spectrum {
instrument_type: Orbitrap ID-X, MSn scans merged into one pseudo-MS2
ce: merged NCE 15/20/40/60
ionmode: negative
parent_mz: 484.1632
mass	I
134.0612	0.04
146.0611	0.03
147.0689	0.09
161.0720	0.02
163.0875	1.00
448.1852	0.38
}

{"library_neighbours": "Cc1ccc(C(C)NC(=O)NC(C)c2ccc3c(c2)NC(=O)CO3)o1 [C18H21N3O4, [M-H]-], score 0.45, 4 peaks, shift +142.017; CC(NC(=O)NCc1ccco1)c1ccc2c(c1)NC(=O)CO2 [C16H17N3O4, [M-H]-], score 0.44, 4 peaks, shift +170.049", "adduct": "[M+Cl]-", "candidate_formulas": "C18H37Cl2NO7 (-2.0 ppm), C23H26F3N3O3 (+2.6 ppm), C17H35Cl2F2N5S (-4.5 ppm); 88 CHNOPSFCl formulas within 5 ppm", "formula": "C23H26F3N3O3", "fragments": "448.1852 C23H25F3N3O3-; 163.0875 C9H11N2O-; 134.0612 C8H8NO-", "neutral_losses": "ClH (hydrogen chloride) to 448.1852", "groups": "urea, benzene ring, pyridine, trifluoromethyl", "smiles": "O=C(NCc1cc2c([nH]c1=O)CCC2)NC(c1cccc(C(F)(F)F)c1)C1CCOCC1"}
